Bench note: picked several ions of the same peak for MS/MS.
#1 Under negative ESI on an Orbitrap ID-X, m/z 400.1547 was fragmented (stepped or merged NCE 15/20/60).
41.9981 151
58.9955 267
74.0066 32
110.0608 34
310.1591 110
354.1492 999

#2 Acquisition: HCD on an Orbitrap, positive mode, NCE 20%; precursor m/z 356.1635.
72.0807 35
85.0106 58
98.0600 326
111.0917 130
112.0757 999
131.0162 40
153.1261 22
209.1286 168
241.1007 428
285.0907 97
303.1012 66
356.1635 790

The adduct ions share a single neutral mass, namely 355.1565 from 400.1547 as [M+HCOO]-; 355.1562 from 356.1635 as [M+H]+.
1. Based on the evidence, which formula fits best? C16H25N3O4S
2. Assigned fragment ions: from the [M+H]+ precursor, 241.1007 C11H17N2O2S+, 209.1286 C11H17N2O2+, 112.0757 C6H10NO+, 111.0917 C6H11N2+, 98.0600 C5H8NO+
3. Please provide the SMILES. O=C(NC1CSC(C(=O)O)C1)C1CCN(C(=O)N2CCCC2)CC1
